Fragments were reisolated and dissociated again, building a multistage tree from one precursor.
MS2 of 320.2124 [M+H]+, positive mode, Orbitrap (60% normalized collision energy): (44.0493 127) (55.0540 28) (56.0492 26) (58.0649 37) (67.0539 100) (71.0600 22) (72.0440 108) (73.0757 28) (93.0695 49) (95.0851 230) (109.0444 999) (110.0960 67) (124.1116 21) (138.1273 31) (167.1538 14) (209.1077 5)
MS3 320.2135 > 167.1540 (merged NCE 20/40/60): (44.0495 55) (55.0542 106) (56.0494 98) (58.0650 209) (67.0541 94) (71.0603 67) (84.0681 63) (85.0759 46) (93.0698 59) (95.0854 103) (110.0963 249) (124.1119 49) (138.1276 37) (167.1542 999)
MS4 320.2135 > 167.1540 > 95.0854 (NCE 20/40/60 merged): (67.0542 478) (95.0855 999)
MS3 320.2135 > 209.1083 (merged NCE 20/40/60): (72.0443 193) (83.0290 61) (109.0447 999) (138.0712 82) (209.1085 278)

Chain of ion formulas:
C18H27FN3O+ -(C8H8FNO)-> C10H19N2+ -(C3H8N2)-> C7H11+
C18H27FN3O+ -(C7H13N)-> C11H14FN2O+
formula	C18H26FN3O
smiles	O=C(CN1CCNCC12CCCCC2)NCc1ccc(F)cc1
